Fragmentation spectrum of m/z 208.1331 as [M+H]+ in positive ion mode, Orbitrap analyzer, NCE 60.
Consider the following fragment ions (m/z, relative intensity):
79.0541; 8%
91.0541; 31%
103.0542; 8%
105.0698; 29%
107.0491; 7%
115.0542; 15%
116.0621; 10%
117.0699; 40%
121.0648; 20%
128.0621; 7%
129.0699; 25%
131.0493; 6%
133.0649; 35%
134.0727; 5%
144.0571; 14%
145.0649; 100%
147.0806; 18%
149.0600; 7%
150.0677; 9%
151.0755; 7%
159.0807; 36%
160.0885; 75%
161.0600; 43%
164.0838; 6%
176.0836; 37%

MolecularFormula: C12H17NO2
Which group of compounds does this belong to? Organoheterocyclic compounds > Tetrahydroisoquinolines
SMILES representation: c1(OC)cc2c(cc1OC)C(C)NCC2
Assigned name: Salsolidine
Which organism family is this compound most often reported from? Fabaceae
